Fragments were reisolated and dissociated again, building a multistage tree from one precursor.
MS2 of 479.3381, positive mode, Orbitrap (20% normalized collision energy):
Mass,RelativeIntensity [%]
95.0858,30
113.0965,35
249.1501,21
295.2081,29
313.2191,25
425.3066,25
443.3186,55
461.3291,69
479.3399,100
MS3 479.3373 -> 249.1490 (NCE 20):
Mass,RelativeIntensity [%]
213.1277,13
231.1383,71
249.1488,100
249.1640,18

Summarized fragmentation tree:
C28H47O6+ -(C13H26O3)-> C15H21O3+
Which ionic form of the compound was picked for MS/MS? [M+H]+. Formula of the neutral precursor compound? C28H46O6. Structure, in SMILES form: CC(C)C(C)CC(O)C(C)(O)C1CCC2(O)C3=CC(=O)C4CC(O)C(O)CC4(C)C3CCC12C. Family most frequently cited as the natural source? Polyporaceae.
